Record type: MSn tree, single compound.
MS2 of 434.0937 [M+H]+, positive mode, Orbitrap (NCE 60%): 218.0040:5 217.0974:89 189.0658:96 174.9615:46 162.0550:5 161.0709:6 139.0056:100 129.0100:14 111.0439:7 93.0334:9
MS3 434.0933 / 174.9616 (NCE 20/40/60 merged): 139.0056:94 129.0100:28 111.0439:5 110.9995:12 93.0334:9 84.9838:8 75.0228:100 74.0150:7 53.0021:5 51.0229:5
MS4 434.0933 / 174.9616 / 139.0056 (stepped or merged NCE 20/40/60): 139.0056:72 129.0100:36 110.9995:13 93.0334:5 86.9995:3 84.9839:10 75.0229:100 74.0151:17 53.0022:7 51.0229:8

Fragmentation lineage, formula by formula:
C20H21ClN3O4S+, minus C14H17N3O2 gives C6H4ClO2S+
Q: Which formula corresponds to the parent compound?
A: C20H20ClN3O4S
Q: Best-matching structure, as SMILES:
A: CCOc1ccc(-c2ccc(OCCNS(=O)(=O)c3ccccc3Cl)nn2)cc1
